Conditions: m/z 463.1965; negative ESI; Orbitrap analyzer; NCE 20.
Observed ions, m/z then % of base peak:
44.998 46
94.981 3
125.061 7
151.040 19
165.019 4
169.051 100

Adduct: [M+HCOO]-. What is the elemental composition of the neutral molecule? C23H30O7. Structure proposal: CC(O)C(=O)C=CC=CC(=O)OC1C=C2COC(=O)C2(O)C2(C)CCCC(C)(C)C12. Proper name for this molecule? (E,E)-6-carbonyl-7-hydroxy-2,4-octadienoic acid 6-strobilactone-B ester.
